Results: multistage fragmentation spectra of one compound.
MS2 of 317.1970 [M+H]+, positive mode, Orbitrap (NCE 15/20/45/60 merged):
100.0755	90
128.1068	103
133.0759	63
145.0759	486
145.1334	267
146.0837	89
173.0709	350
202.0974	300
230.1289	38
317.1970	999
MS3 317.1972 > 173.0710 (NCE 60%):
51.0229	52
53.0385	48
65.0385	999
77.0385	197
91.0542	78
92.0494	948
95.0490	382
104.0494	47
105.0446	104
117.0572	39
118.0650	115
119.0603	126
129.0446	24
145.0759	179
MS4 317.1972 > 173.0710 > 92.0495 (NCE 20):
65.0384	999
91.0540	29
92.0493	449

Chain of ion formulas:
C17H25N4O2+ -(C7H16N2O)-> C10H9N2O+
Which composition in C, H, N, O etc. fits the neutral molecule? C17H24N4O2. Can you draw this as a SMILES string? Cc1nc2ccccc2n1CC(=O)NCCCN1CCOCC1.
